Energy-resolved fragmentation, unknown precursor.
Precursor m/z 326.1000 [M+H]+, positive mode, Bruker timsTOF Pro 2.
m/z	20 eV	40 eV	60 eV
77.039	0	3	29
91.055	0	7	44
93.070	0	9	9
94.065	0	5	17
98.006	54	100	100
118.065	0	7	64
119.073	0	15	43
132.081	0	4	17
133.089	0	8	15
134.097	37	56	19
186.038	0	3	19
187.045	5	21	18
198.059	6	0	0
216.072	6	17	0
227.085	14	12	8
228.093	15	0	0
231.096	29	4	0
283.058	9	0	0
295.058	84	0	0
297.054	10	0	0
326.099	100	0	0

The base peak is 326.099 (C14H20N3O2S2+) when the collision energy is low and 98.006 (C4H4NS+) when it is high.
FRAGMENTS: 295.058 C13H15N2O2S2+; 228.093 C10H16N2O2S+; 227.085 C10H15N2O2S+; 134.097 C9H12N+; 133.089 C9H11N+; 132.081 C9H10N+; 119.073 C8H9N+; 118.065 C8H8N+
FORMULA: C14H19N3O2S2
SMILES: Cc1ccc(S(=O)(=O)N(C)Cc2nccs2)cc1N(C)C
